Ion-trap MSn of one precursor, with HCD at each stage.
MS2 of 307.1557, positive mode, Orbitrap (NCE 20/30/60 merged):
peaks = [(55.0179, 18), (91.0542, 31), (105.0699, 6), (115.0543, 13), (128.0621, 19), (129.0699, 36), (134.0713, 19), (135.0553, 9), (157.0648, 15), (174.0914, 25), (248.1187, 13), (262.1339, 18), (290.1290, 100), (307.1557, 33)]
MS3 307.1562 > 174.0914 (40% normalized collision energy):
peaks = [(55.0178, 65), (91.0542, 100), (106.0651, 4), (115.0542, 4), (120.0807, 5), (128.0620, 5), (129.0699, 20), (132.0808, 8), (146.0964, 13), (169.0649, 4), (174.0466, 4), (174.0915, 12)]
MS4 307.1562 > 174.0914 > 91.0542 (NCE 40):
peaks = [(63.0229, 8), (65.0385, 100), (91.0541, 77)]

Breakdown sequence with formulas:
C18H19N4O+ -(C7H7N3)-> C11H12NO+ -(C4H5NO)-> C7H7+
1. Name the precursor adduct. [M+H]+
2. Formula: C18H18N4O
3. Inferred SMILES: Cc1cc(NC2CCC(=O)NC2c2ccccc2)ncc1C#N
4. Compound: rac-4-methyl-6-{[(2R,3S)-6-oxo-2-phenylpiperidin-3-yl]amino}pyridine-3-carbonitrile
